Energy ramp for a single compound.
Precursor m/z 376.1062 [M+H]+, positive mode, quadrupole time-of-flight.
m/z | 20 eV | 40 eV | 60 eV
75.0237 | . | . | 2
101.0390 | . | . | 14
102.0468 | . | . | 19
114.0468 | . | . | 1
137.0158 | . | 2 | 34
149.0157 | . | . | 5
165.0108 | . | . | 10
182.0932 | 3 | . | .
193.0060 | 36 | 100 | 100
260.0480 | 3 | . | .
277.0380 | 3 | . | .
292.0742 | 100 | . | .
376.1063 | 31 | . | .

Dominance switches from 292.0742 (C15H15ClNO3+) to 193.0060 (C10H6ClO2+) across the collision energy range.
fragments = 292.0742 C15H15ClNO3+; 193.0060 C10H6ClO2+; 137.0158 C8H6Cl+; 102.0468 C8H6+; 101.0390 C8H5+
formula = C18H18ClN3O4
smiles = COC1CC(c2nnc(C)o2)N(C(=O)c2oc3c(Cl)cccc3c2C)C1
